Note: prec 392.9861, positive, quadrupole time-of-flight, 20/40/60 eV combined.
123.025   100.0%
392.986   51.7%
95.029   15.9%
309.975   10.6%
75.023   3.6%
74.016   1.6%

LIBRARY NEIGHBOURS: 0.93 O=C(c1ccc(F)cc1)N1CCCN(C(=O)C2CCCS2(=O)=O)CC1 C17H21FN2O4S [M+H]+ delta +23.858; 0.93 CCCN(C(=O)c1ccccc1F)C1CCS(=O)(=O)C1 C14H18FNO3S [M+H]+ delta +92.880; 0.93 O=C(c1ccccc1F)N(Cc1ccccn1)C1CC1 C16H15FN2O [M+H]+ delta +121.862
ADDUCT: [M+H]+
FORMULA: C14H9BrF4N2O2
NAME: N-[5-bromo-2-(2,2,2-trifluoroethoxy)pyridin-3-yl]-2-fluorobenzamide
SMILES: O=C(Nc1cc(Br)cnc1OCC(F)(F)F)c1ccccc1F
